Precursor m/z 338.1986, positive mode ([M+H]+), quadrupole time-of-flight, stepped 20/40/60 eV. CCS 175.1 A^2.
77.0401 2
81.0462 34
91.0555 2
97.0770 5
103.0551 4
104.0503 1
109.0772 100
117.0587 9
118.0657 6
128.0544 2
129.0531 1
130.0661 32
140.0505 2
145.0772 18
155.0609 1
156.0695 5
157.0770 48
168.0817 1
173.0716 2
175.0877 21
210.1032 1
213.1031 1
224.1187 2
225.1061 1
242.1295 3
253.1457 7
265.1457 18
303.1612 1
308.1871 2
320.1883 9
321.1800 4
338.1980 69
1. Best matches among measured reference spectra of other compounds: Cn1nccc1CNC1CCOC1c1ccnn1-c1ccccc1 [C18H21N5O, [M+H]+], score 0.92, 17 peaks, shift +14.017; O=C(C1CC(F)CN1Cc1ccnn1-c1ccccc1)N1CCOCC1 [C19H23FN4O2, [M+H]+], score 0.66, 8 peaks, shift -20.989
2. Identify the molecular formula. C19H23N5O
3. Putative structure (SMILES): c1cc(C2OCCC2NCc2ccnn2CC)n(-c2ccccc2)n1
